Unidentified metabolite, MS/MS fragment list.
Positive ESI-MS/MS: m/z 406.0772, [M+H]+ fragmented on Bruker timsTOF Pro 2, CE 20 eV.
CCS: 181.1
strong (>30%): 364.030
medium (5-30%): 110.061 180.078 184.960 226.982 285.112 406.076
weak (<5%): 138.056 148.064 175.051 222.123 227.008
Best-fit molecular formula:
C18H20BrN3O3
Molecular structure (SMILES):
Cc1noc(C)c1Cc1nc(Cc2ccc(OC(C)C)c(Br)c2)no1
